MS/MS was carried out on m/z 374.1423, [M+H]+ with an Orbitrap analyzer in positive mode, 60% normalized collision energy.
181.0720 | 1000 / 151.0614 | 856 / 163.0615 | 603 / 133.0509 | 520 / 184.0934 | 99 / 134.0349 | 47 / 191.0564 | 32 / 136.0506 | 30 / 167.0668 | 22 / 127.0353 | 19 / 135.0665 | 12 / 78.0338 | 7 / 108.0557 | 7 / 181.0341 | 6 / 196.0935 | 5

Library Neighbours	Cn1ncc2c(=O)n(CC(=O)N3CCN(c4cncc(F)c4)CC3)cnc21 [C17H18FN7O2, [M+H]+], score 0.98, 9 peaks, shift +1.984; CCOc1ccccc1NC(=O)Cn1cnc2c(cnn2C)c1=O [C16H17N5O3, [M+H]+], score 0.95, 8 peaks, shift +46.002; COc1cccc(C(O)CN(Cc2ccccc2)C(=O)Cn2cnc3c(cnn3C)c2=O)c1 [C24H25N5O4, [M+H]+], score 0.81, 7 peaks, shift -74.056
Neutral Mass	373.1350
Candidate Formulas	C18H17F2N5O2 (0.0 ppm), C21H24FNS2 (+4.3 ppm), C16H22F2N3O3P (-4.5 ppm); 45 CHNOPSFCl formulas within 5 ppm
Formula	C18H17F2N5O2
Smiles	c1(C2CCN(C(=O)Cn3cnc4c(cnn4C)c3=O)C2)c(F)cccc1F
